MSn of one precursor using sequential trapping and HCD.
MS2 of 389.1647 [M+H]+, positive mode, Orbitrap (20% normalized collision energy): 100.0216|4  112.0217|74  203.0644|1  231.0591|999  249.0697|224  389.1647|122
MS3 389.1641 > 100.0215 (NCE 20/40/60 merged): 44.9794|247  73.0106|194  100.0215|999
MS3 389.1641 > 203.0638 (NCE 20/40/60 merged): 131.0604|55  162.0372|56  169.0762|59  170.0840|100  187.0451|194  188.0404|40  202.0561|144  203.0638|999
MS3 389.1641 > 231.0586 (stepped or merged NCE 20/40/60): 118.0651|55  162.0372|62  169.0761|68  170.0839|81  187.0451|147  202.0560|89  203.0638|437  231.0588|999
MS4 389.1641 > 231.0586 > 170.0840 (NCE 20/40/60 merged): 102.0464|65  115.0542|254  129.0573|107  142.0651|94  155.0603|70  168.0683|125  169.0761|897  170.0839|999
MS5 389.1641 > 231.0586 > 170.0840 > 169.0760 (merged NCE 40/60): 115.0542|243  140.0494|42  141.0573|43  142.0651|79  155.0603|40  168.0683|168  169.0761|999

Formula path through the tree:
C19H25N4O3S+ -(C15H19N3O3)-> C4H6NS+
C19H25N4O3S+ -(C8H14N2O3)-> C11H11N2S+
C19H25N4O3S+ -(C7H14N2O2)-> C12H11N2OS+ -(CHOS)-> C11H10N2+ -(H)-> C11H9N2+
- Which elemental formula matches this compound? C19H24N4O3S
- In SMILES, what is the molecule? COCC(=O)N1CCN(C(=O)c2cccc(NCc3nc(C)cs3)c2)CC1
